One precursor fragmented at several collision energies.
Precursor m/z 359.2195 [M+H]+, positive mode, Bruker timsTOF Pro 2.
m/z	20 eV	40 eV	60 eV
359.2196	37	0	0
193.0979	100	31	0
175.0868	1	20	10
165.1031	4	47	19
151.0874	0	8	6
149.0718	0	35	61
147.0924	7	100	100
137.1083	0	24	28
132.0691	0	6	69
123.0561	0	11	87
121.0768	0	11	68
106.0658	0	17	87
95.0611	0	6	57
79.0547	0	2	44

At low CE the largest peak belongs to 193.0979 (C10H13N2O2+); by high CE, 147.0924 (C9H11N2+) is largest.
Main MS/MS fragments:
193.0979 C10H13N2O2+; 175.0868 C10H11N2O+; 165.1031 C9H13N2O+; 149.0718 C8H9N2O+; 147.0924 C9H11N2+; 137.1083 C8H13N2+; 132.0691 C8H8N2+; 123.0561 C6H7N2O+
Composition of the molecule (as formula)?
C18H26N6O2
Structural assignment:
Cn1cc(C(=O)N2CCCC(Cn3cncn3)C2)c(C2CCOCC2)n1
